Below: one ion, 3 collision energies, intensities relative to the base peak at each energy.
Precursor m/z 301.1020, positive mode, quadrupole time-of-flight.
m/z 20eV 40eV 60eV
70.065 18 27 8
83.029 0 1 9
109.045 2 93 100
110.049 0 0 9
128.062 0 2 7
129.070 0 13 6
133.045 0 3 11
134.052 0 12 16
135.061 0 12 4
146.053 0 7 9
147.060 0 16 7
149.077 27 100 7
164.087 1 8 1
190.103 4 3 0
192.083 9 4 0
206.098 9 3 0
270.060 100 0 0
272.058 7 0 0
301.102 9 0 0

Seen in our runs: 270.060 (C12H13FNO3S+) tops the low-energy scan, 109.045 (C7H6F+) tops the high-energy scan.
Precursor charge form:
[M+H]+
What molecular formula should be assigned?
C13H17FN2O3S
Connectivity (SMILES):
CNS(=O)(=O)CC(=O)N1CCCC1c1cccc(F)c1
Name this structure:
2-[2-(3-fluorophenyl)pyrrolidin-1-yl]-N-methyl-2-oxoethane-1-sulfonamide
